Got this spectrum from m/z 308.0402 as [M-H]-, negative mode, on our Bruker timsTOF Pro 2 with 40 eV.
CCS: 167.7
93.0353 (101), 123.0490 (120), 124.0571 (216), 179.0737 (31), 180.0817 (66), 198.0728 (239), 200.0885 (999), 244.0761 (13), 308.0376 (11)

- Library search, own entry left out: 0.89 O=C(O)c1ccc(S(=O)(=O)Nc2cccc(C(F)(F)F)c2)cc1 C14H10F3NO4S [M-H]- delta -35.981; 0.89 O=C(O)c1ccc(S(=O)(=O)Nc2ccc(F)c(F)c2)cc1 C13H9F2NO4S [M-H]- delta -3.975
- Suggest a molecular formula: C14H12FNO4S
- Main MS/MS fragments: 124.0571 C7H7FN-
- Structure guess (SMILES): Cc1ccc(NS(=O)(=O)c2ccc(C(=O)O)cc2)cc1F
